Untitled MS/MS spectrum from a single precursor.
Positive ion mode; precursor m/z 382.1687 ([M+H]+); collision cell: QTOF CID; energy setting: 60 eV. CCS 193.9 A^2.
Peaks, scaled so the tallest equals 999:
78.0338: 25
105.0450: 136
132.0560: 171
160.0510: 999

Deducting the [M+H]+ adduct from the precursor gives 382.1687 - 1.0073 = 381.1614 Da.
Taking C20H20FN5O2 from the 78 candidates at 10 ppm (+3.5 ppm error, RDBE 13).
MS2 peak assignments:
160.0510 C8H6N3O+, loss of C12H15FN2O
132.0560 C7H6N3+, loss of C13H15FN2O2
105.0450 C6H5N2+, loss of C14H16FN3O2
Candidate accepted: Cc1ccn2ncc(C(=O)N3CCN(C(=O)c4ccc(C)c(F)c4)CC3)c2n1, C20H20FN5O2.
